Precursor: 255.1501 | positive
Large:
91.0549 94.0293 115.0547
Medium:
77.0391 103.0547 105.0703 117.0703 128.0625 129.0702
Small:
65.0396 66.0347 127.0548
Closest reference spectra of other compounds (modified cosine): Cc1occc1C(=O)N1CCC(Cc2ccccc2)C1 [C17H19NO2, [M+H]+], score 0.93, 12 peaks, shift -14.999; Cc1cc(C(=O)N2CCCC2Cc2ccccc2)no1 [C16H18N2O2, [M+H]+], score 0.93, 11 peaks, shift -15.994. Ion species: [M+H]+. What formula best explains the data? C16H18N2O. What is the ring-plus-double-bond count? 9. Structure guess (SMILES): O=C(c1cc[nH]c1)N1CCC(c2ccccc2)CC1. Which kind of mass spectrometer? Bruker timsTOF Pro 2. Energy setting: 60 eV.
